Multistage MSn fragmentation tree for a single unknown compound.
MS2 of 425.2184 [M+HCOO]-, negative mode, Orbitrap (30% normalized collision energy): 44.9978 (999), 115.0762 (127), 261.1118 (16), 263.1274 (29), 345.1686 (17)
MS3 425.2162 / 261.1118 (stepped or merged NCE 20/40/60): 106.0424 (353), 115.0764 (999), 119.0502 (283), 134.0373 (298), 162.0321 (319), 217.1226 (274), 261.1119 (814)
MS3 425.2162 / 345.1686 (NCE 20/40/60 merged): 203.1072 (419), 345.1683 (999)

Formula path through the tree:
C22H33O8-, minus C7H16O4 gives C15H17O4-
C22H33O8-, minus C2H8O3 gives C20H25O5-
Question: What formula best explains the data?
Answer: C21H32O6
Question: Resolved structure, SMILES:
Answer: CCCCCC(=O)OC1C=C2C(=O)OCC2(O)C2(C)CCC(O)C(C)(C)C12
Question: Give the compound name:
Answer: (7,9b-Dihydroxy-6,6,9a-trimethyl-3-oxo-1,5,5a,7,8,9-hexahydrobenzo[e][2]benzofuran-5-yl) hexanoate
